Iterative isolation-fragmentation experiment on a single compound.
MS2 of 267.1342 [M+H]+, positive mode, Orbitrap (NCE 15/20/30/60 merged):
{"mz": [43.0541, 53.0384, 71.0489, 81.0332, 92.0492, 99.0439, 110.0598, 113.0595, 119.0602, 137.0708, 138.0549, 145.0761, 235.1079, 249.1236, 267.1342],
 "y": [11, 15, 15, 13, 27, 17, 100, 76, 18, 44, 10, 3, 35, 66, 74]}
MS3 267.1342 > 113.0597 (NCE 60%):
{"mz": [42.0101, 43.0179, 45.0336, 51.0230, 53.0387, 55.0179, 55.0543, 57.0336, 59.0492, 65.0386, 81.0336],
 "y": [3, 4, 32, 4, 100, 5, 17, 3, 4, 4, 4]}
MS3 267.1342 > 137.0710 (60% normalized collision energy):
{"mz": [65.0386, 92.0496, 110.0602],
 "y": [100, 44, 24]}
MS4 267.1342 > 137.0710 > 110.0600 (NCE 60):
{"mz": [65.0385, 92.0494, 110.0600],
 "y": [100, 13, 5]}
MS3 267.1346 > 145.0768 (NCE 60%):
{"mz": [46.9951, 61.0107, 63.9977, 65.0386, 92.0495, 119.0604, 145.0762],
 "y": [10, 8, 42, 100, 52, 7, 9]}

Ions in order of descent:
C13H19N2O4+ -(C7H10N2O2)-> C6H9O2+
C13H19N2O4+ -(C6H10O3)-> C7H9N2O+ -(CHN)-> C6H8NO+
C13H19N2O4+ -(C4H10O4)-> C9H9N2+
Predicted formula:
C13H18N2O4
SMILES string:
COCC(C)(CC(=O)O)NC(=O)c1cccc(C)n1
